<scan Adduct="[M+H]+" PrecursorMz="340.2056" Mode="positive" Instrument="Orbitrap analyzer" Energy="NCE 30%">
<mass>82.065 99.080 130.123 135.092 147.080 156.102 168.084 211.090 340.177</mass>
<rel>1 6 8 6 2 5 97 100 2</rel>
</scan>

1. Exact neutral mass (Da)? 339.1980
2. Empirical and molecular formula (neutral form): C17H29N3O2S
3. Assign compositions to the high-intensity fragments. 211.090 C10H15N2OS+, 168.084 C9H14NS+, 156.102 C8H14NO2+, 135.092 C8H11N2+, 130.123 C7H16NO+, 99.080 C6H11O+
4. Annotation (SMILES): O=C(NC(C)c1nc(C(C)(C)C)cs1)N(C)CC1CCOCC1
